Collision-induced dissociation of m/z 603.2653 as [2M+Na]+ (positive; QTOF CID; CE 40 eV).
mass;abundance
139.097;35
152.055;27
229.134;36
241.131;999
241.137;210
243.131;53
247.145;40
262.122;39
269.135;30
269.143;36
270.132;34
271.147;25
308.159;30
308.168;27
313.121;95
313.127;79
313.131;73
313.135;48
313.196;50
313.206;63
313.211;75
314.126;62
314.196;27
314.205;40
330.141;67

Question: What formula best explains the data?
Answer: C14H18N4O3
Question: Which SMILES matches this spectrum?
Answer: O=C(O)c1cn(C2CCN(C(=O)C3CC=CCC3)C2)nn1
